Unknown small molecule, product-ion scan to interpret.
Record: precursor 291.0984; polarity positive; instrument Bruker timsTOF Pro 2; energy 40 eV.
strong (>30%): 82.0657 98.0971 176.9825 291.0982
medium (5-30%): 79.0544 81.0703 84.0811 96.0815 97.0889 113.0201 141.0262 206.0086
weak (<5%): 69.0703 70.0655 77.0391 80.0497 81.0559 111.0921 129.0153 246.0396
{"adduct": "[M+H]+", "neutral_mass": "290.0901", "precursor_ion": "C12H17F2N2O2S+", "diagnostic_ions": "84.0811 = tetrahydropyridinium (piperidine type)", "formula": "C12H16F2N2O2S", "rdbe": "5", "groups": "secondary amine; sulfonamide; benzene ring; piperidine; aryl fluoride", "smiles": "O=S(=O)(NCC1CCCNC1)c1cc(F)ccc1F"}
